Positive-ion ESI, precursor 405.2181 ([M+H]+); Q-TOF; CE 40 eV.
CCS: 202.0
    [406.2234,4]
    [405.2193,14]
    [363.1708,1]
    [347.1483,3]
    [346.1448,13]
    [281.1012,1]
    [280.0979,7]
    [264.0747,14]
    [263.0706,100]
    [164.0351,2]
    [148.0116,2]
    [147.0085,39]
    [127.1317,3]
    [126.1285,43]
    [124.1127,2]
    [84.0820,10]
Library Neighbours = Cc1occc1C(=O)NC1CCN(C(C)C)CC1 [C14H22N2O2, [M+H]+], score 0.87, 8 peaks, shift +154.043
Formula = C25H28N2O3
Rdbe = 13
Smiles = c1cccc(-c2oc3c(C(=O)NC4CCN(C(C)C)CC4)cccc3c(=O)c2C)c1
